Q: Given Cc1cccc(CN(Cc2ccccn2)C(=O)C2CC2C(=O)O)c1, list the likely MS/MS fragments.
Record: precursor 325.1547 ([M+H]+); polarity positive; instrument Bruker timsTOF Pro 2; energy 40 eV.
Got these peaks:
77.040 4
79.055 5
103.055 6
105.071 100
Collision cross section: 176.3
